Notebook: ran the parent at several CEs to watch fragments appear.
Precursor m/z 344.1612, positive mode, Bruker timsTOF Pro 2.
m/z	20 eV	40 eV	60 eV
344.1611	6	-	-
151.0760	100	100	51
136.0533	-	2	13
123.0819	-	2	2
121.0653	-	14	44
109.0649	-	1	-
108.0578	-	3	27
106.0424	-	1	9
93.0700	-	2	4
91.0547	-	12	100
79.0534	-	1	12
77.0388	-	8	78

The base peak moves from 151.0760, C9H11O2+, at the lowest energy to 91.0547, C7H7+, at the highest.
How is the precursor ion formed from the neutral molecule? [M+H]+
Which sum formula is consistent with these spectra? C18H21N3O4
Structure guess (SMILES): C1(c2nc(C(=O)N(C)Cc3cc(OC)cc(OC)c3)cc(=O)[nH]2)CC1
